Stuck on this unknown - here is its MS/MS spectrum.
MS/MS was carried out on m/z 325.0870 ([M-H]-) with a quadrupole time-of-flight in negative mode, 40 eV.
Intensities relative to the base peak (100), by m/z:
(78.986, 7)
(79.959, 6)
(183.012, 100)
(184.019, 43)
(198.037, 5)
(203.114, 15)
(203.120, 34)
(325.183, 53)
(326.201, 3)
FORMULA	C14H18N2O5S
SMILES	CS(=O)(=O)N1CCC(NC(=O)c2ccc(C(=O)O)cc2)CC1
